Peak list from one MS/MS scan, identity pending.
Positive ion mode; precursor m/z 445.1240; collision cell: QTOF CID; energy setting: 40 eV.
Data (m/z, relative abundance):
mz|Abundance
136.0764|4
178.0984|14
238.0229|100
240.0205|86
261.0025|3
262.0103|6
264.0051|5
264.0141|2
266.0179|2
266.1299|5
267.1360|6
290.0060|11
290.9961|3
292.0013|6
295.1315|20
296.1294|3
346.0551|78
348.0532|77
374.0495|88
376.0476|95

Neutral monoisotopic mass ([M+H]+): 445.1240 - 1.0073 = 444.1167 Da
The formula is C21H25BrN4O2 (+1.4 ppm, RDBE 11).
The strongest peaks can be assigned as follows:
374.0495 C17H17BrN3O2+, loss of pyrrolidine (C4H9N)
346.0551 C16H17BrN3O+, loss of C5H9NO
295.1315 C17H17N3O2+, loss of C4H9BrN
290.0060 C13H11BrN2O+, loss of C8H15N2O
262.0103 C12H11BrN2+, loss of C9H15N2O2
238.0229 C11H13BrN+, loss of C10H13N3O2
178.0984 C9H12N3O+, loss of C12H14BrNO
Fragmentation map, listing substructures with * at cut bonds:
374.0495 *C(C(=O)Nc1ccc(N2CCOCC2)cn1)c1ccc(Br)cc1
295.1315 *c1ccc(C(*)C(=O)Nc2ccc(N3CCOCC3)cn2)cc1
290.0060 *c1ccc(NC(=O)C(*)c2ccc(Br)cc2)nc1
238.0229 *C(c1ccc(Br)cc1)N1CCCC1
The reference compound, c1(Br)ccc(C(C(=O)Nc2ccc(N3CCOCC3)cn2)N2CCCC2)cc1, has the formula C21H25BrN4O2.
